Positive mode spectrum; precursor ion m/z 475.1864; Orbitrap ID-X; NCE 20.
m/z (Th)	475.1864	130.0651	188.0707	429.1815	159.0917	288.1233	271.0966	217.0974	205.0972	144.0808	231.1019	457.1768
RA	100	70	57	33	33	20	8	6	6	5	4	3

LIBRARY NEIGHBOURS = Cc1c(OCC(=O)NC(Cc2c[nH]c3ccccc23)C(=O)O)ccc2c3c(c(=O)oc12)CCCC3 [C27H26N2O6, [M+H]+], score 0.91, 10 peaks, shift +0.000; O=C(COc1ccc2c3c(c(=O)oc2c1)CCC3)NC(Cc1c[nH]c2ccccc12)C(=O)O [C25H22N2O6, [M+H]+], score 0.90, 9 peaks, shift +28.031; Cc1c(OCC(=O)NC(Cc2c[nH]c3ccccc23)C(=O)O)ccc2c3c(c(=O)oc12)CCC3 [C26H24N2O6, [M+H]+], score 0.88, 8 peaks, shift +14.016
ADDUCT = [M+H]+
FORMULA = C27H26N2O6
FRAGMENTS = 429.1815 C26H25N2O4+; 288.1233 C16H18NO4+; 188.0707 C11H10NO2+; 159.0917 C10H11N2+; 130.0651 C9H8N+
DIAGNOSTIC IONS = 159.0917 = tryptophan immonium, 130.0651 = indolylmethyl (quinolinium)
RDBE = 16
CLASS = Organic acids and derivatives > Carboxylic acids and derivatives
NAME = EiM07-17269
SMILES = Cc1cc(OCC(=O)NC(Cc2c[nH]c3ccccc23)C(=O)O)c2c3c(c(=O)oc2c1)CCCC3
